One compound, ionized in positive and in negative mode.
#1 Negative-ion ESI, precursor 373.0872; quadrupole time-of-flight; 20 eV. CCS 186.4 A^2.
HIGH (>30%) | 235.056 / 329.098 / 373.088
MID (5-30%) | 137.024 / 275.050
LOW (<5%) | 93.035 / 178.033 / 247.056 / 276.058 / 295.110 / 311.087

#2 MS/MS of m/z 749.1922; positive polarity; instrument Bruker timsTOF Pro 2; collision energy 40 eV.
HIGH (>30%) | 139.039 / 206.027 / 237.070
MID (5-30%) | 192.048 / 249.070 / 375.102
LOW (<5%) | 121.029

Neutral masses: 374.0945 from 373.0872 as [M-H]-, 374.0925 from 749.1922 as [2M+H]+.
formula: C18H18N2O5S
fragments: from the [2M+H]+ precursor, 206.027 C10H8NO2S+; 192.048 C10H10NOS+; 139.039 C7H7O3+
smiles: C(=O)(c1ccc2c(c1)NC(=O)C(C)S2)N(C)Cc1cc(C(=O)O)c(C)o1
